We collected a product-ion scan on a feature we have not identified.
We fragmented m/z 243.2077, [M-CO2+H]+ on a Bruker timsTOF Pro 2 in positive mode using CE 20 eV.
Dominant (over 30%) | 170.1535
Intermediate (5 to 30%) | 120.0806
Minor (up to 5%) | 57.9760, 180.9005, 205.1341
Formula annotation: C14H26N2O4. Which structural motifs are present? carboxylic acid; amide; tertiary amine; morpholine. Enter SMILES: CC1CN(C(C(=O)NCCC(=O)O)C(C)C)CC(C)O1.
